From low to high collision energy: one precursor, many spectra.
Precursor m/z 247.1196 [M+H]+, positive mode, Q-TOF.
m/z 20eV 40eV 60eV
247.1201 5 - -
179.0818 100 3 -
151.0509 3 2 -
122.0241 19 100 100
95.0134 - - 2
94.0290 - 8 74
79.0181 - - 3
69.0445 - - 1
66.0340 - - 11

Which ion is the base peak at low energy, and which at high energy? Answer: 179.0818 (C9H11N2O2+) and 122.0241 (C6H4NO2+), respectively.
FORMULA	C12H14N4O2
SMILES	O=C(NCCCn1ccnc1)c1ccc(O)nc1
